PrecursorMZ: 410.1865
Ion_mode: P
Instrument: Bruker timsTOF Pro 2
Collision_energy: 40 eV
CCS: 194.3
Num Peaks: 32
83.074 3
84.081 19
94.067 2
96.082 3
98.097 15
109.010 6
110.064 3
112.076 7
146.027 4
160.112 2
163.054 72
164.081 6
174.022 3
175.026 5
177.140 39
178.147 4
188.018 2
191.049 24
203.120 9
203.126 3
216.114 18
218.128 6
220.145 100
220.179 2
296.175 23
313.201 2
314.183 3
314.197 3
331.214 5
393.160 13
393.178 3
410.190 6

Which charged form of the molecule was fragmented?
[M+H]+
Proposed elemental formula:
C18H27N5O4S
What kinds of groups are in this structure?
amide, aniline nitrogen, sulfonamide, benzene ring, piperidine
Proposed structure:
C1CCCN(c2ccc(C(N)=O)cc2NC(=O)C2CCN(S(N)(=O)=O)CC2)C1
